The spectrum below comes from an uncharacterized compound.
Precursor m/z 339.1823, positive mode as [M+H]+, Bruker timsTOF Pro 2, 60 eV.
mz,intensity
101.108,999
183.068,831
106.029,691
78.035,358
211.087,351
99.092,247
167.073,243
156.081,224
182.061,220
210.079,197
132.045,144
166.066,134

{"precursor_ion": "C19H23N4O2+", "formula": "C19H22N4O2", "smiles": "C1CN(C)CCN1C(=O)Cc1cccc(NC(=O)c2ccncc2)c1"}
